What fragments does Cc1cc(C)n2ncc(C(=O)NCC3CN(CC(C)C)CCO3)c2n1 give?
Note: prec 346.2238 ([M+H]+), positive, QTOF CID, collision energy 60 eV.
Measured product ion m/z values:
174.0667	100	C9H8N3O+
146.0722	19	C8H8N3+
119.0608	7	C7H7N2+
78.0342	4	C5H4N+
92.0499	2	C6H6N+
105.0453	2	C6H5N2+
Collision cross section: 191.8
